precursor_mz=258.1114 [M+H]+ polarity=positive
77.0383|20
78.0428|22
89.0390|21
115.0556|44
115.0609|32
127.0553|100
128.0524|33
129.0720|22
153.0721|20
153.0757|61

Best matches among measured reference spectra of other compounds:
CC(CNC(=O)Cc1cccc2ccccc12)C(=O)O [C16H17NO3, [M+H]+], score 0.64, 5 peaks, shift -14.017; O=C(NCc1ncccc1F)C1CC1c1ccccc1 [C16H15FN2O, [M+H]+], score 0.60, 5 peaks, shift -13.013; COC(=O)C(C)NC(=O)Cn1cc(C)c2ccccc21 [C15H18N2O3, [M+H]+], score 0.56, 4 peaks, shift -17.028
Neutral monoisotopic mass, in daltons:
257.1052
Possible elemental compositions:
C9H16N5O2P (-0.1 ppm), C10H16ClN5O (-0.8 ppm), C15H15NO3 (-4.2 ppm), C7H17ClFN5O2 (-5.3 ppm), C8H21ClN3O2P (-7.3 ppm); 23 CHNOPSFCl formulas within 10 ppm
What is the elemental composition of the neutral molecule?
C15H15NO3
Which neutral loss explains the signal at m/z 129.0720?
C5H7NO3
Can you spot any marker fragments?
77.0383 = phenyl
Molecular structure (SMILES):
CC(C(=O)NCC(=O)O)c1ccc2ccccc2c1
Instrument:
Bruker timsTOF Pro 2
Energy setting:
60 eV
